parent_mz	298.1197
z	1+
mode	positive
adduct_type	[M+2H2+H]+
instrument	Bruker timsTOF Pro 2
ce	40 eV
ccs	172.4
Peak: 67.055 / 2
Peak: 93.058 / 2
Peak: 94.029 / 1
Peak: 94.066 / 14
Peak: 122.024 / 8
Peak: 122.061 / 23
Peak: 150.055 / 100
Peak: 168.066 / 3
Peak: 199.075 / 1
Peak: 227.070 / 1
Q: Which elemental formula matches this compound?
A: C15H16ClNO3
Q: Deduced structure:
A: O=C(O)C1CCC(C(=O)N2CCc3c(Cl)cccc32)C1
